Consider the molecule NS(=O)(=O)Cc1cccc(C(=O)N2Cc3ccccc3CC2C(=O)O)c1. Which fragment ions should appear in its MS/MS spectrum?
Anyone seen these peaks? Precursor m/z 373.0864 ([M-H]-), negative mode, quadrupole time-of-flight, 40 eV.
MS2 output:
78.973/1000 (HNO2S-)
79.981/315 (H2NO2S-)
105.035/97 (C7H5O-)
158.061/85 (C10H8NO-)
246.093/80 (C17H12NO-)
264.103/718 (C17H14NO2-)
308.093/99
329.097/208 (C17H17N2O3S-)
Ion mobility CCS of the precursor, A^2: 182.7
